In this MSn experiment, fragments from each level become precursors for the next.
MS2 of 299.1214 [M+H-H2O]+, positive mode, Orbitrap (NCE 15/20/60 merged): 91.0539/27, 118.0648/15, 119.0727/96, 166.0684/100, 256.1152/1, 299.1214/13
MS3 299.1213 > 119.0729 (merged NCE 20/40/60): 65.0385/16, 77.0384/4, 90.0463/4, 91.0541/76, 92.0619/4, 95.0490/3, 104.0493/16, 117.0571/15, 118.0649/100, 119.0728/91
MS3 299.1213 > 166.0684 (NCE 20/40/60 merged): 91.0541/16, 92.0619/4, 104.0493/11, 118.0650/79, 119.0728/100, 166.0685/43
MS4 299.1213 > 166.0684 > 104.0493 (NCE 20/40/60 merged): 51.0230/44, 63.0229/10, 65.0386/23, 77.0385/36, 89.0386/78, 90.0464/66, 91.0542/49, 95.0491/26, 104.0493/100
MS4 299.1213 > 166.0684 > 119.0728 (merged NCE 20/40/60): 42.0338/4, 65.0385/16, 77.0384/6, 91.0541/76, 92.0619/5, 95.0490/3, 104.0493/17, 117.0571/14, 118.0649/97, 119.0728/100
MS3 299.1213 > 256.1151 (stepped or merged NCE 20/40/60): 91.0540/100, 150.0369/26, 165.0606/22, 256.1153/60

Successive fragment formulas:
C17H19N2OS+ -(C9H10NOS)-> C8H9N+
C17H19N2OS+ -(C8H7NO)-> C9H12NS+ -(C2H6S)-> C7H6N+
C17H19N2OS+ -(C8H7NO)-> C9H12NS+ -(CH3S)-> C8H9N+
C17H19N2OS+ -(CHNO)-> C16H18NS+
1. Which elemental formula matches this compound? C17H20N2O2S
2. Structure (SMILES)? CSc1ccc(C(O)CNC(=O)NCc2ccccc2)cc1
